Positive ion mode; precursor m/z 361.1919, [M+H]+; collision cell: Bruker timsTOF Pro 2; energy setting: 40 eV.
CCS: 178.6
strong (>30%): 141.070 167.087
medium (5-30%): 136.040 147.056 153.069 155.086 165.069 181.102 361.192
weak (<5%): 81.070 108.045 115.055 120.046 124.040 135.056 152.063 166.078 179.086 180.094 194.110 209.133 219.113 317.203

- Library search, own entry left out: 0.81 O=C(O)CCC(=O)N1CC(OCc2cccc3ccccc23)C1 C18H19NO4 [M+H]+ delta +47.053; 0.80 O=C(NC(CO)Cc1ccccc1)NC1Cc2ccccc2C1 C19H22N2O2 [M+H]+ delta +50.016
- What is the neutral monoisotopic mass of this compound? 360.1838
- Which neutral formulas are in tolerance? C23H24N2O2 (+2.3 ppm), C17H26F2N2O4 (-4.0 ppm), C16H29FN4S2 (+7.9 ppm), C16H29N2O5P (+8.9 ppm); 57 CHNOPSFCl formulas within 10 ppm
- Provide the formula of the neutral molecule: C23H24N2O2
- Top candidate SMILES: CC1(Cc2cccc3ccccc23)CCCN1Cc1ncccc1C(=O)O
